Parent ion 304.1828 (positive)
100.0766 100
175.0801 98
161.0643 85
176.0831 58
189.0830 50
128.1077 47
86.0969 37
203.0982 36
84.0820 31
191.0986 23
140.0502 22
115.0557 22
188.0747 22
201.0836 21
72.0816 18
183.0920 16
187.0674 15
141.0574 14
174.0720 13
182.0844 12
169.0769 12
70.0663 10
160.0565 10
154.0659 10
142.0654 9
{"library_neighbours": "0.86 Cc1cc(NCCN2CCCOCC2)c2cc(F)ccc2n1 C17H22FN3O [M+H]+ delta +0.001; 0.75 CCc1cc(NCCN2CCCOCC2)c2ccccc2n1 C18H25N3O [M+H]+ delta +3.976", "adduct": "[M+H]+", "candidate_formulas": "C17H22FN3O (+2.7 ppm), C16H27ClFNO (-3.3 ppm), C12H22F5N3 (+7.0 ppm), C14H26FN3OS (-8.4 ppm); 16 CHNOPSFCl formulas within 10 ppm", "formula": "C17H22FN3O", "fragments": "203.0982 C12H12FN2+; 191.0986 C11H12FN2+; 189.0830 C11H10FN2+; 161.0643 C10H8FN+; 128.1077 C7H14NO+; 100.0766 C5H10NO+; 86.0969 C5H12N+; 84.0820 C5H10N+", "smiles": "Cc1cc(NCCN2CCCOCC2)c2cccc(F)c2n1", "instrument": "Bruker timsTOF Pro 2", "collision_energy": "60 eV", "ccs": "169.7"}
